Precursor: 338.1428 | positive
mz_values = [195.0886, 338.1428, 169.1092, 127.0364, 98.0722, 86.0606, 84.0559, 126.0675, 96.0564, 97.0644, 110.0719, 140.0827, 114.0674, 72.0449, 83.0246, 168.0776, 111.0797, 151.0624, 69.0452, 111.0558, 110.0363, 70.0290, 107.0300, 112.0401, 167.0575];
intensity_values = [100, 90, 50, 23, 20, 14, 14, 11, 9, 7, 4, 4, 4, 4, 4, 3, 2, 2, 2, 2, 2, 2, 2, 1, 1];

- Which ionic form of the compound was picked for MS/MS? [M+H]+
- Elemental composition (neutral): C15H17F2N5O2
- Fragment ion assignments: 195.0886 C8H11N4O2+; 127.0364 C7H5F2+; 114.0674 C4H8N3O+; 98.0722 C4H8N3+; 86.0606 C4H8NO+; 84.0559 C3H6N3+; 72.0449 C3H6NO+
- 2D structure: Cn1cnnc1C1CN(C(=O)NCc2cc(F)ccc2F)CCO1
- Instrument: Bruker timsTOF Pro 2
- Energy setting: stepped 20/40/60 eV
- CCS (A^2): 171.6
